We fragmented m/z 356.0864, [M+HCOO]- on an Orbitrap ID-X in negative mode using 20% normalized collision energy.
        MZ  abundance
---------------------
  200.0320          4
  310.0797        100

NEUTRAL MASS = 311.0882
FORMULA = C14H12F3N3O2
FRAGMENTS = 310.0797 C14H11F3N3O2-
NAME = 2-METHOXY-N-{[4-(TRIFLUOROMETHYL)PHENYL]METHYL}PYRIMIDINE-5-CARBOXAMIDE
SMILES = COc1ncc(C(=O)NCc2ccc(C(F)(F)F)cc2)cn1
